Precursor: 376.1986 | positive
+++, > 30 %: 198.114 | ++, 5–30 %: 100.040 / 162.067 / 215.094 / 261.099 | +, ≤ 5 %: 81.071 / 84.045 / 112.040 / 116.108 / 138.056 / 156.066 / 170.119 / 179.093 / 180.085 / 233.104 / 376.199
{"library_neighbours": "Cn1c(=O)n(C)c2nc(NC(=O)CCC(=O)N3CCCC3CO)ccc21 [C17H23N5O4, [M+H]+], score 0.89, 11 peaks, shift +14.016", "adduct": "[M+H]+", "neutral_mass": "375.1907", "formula": "C18H25N5O4", "precursor_ion": "C18H26N5O4+", "rdbe": "9", "smiles": "CC(C)C1(O)CN(C(=O)CCC(=O)Nc2ccc3c(n2)n(C)c(=O)n3C)C1", "instrument": "Bruker timsTOF Pro 2", "collision_energy": "stepped 20/40/60 eV", "ccs": "198.0"}
